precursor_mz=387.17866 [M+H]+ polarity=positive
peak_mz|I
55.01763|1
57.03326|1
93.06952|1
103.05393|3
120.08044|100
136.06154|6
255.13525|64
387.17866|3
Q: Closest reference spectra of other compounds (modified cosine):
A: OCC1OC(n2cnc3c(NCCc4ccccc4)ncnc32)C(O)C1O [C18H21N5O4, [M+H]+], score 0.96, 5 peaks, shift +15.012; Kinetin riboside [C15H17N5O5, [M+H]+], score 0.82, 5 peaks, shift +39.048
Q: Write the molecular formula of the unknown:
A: C18H22N6O4
Q: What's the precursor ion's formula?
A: C18H23N6O4+
Q: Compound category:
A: Nucleosides, nucleotides, and analogues / Purine nucleosides
Q: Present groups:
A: alcohol, aniline nitrogen, benzene ring, imidazole, pyrimidine
Q: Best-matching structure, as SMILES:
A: c1cc(N)ccc1CCNc1ncnc2c1ncn2C1OC(CO)C(O)C1O
Q: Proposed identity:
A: APNEA
Q: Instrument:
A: Orbitrap ID-X
Q: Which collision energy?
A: stepped or merged NCE 20/30/60
